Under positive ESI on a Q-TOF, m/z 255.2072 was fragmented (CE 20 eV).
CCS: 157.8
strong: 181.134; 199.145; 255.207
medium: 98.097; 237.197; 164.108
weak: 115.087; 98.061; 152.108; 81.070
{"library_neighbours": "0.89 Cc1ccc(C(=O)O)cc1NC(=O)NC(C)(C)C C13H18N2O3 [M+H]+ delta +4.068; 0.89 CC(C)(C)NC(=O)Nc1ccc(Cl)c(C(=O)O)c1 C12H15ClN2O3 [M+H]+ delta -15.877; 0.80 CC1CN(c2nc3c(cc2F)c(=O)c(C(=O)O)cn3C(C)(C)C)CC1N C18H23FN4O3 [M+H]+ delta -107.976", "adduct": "[M+H]+", "formula": "C14H26N2O2", "groups": "lactam, alcohol, secondary amine", "smiles": "CC(C)(C)N1CC(CNCC2(O)CCC2)CC1=O"}
